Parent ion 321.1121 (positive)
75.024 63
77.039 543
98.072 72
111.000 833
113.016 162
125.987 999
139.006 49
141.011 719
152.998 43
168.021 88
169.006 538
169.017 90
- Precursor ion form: [M+H]+
- Which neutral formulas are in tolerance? C15H17ClN4O2 (+2.6 ppm), C12H21Cl2F3N2 (+4.5 ppm), C9H19ClF2N4O4 (-4.6 ppm), C10H15ClF2N8 (-8.8 ppm), C12H18ClF5N2 (-9.5 ppm); 70 CHNOPSFCl formulas within 10 ppm
- Deduce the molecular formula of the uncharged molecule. C15H17ClN4O2
- Peak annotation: 169.006 C8H6ClO2+, 141.011 C7H6ClO+, 113.016 C6H6Cl+, 111.000 C6H4Cl+, 77.039 C6H5+
- Mass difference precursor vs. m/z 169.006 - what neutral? C7H12N4
- Suggested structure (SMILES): COc1cc(C(=O)N2CC(n3nc(C)nc3C)C2)ccc1Cl
- Best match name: 1-[1-(4-chloro-3-methoxybenzoyl)azetidin-3-yl]-3,5-dimethyl-1H-1,2,4-triazole
- Instrument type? Bruker timsTOF Pro 2
- CE: 60 eV
- Collision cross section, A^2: 185.9
